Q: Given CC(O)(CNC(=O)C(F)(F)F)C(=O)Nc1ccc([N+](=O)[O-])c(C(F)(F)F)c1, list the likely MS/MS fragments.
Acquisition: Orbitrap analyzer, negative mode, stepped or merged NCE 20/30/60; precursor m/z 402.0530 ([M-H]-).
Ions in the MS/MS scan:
strong (>30%): 402.051 [C13H10F6N3O5-] 205.022
medium (5-30%): 206.006 196.022 175.025 [C7H4F3NO-] 168.027 [C5H5F3NO2-] 98.024 [C4H4NO2-] 68.995 [CF3-]
weak (<5%): 332.049 [C12H9F3N3O5-] 126.019 [C5H4NO3-] 65.998 [C3NO-] 50.003 [C3N-]
